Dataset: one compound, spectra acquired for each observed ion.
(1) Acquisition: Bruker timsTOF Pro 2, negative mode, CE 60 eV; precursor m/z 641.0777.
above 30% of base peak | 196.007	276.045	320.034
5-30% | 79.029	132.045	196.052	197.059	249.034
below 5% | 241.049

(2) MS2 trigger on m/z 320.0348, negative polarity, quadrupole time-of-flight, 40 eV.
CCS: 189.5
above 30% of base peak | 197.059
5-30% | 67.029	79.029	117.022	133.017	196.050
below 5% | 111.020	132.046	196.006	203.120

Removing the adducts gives 321.0425 from 641.0777 as [2M-H]-, 321.0421 from 320.0348 as [M-H]-.
Give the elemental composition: C13H11N3O5S. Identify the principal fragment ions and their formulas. from the [2M-H]- precursor, 320.034 C13H10N3O5S-; 276.045 C12H10N3O3S-; 196.052 C11H6N3O-; 196.007 C8H6NO3S-; 79.029 C4H3N2-. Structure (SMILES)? CS(=O)(=O)c1cc(NC(=O)c2cncnc2)cc(C(=O)O)c1.
